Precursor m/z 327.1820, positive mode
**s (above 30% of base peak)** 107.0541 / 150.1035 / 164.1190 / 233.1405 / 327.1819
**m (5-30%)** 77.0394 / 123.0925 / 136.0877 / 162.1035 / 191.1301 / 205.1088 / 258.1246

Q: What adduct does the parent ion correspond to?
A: [M+H]+
Q: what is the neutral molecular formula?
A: C18H22N4O2
Q: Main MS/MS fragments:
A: 233.1405 C12H17N4O+; 205.1088 C10H13N4O+; 164.1190 C9H14N3+; 162.1035 C9H12N3+; 150.1035 C8H12N3+
Q: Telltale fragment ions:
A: 77.0394 = phenyl
Q: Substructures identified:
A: carbamate; benzene ring; pyrimidine
Q: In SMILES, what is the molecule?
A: Cc1ncc(C)c(N2CCCN(C(=O)Oc3ccccc3)CC2)n1
Q: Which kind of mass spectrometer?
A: Bruker timsTOF Pro 2
Q: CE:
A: 40 eV
Q: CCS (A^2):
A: 170.0
